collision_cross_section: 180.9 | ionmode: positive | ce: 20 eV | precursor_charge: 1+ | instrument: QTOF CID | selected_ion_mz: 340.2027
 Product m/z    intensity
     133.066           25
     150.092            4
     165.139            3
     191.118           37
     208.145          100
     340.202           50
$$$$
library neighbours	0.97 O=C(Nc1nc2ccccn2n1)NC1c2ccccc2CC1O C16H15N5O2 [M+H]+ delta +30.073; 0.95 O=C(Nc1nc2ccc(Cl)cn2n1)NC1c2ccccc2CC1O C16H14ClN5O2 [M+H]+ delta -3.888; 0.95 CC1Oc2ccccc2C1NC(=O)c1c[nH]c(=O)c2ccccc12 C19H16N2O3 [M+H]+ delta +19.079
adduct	[M+H]+
neutral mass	339.1947
candidate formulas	C20H25N3O2 (+2.2 ppm), C17H29ClF3N (+4.0 ppm), C13H30N3O5P (+9.2 ppm); 29 CHNOPSFCl formulas within 10 ppm
formula	C20H25N3O2
fragments	208.145 C11H18N3O+; 191.118 C11H15N2O+; 133.066 C9H9O+
smiles	C(NC(=O)NC1c2ccccc2CC1O)C(c1cccnc1)C(C)C
name	3-[(1R,2S)-2-hydroxy-2,3-dihydro-1H-inden-1-yl]-1-[3-methyl-2-(pyridin-3-yl)butyl]urea
